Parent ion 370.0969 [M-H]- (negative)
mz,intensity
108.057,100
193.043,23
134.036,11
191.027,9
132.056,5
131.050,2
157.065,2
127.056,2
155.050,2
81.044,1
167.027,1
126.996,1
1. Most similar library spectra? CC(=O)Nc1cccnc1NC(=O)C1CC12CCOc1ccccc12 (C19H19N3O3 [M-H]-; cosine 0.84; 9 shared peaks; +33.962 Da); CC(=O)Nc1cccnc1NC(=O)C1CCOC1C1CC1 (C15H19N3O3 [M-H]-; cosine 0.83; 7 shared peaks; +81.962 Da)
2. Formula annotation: C19H18ClN3O3
3. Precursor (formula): C19H17ClN3O3-
4. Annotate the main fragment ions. 193.043 C11H10ClO-, 191.027 C11H8ClO-, 134.036 C6H4N3O-, 132.056 C7H6N3-, 108.057 C5H6N3-
5. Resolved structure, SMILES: CC(=O)Nc1ncccc1NC(=O)C1CC12CCOc1ccc(Cl)cc12
6. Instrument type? Bruker timsTOF Pro 2
7. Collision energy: 60 eV
8. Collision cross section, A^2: 189.6
